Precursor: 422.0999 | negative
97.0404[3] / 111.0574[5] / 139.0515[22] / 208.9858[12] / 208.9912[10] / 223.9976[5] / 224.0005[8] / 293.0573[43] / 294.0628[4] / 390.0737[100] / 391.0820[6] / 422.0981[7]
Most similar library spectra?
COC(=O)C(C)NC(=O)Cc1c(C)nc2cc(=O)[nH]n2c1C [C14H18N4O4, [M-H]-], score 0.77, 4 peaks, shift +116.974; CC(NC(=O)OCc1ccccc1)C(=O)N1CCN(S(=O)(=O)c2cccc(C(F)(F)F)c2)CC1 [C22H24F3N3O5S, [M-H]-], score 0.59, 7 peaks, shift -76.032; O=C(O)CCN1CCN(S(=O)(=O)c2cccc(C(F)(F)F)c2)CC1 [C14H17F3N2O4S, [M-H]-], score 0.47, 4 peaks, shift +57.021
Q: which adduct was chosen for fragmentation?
[M-H]-
Formulas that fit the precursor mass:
C16H20F3N3O5S (-0.9 ppm), C16H27Cl2N5S2 (-3.1 ppm), C14H19F6N3O3S (+4.8 ppm), C21H20ClF2NO4 (+5.4 ppm), C14H23ClF4N3O3P (-7.1 ppm); 210 CHNOPSFCl formulas within 10 ppm
Predicted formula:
C16H20F3N3O5S
Identify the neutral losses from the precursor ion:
CH4O (methanol) to 390.0737
Which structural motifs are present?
amide; methoxy; sulfonamide; carbamate; benzene ring; piperazine; trifluoromethyl
Name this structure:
methyl N-[(2S)-1-oxo-1-{4-[3-(trifluoromethyl)benzenesulfonyl]piperazin-1-yl}propan-2-yl]carbamate
Top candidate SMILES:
COC(=O)NC(C)C(=O)N1CCN(S(=O)(=O)c2cccc(C(F)(F)F)c2)CC1
Instrument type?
Bruker timsTOF Pro 2
CE:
stepped 20/40/60 eV
CCS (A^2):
186.6
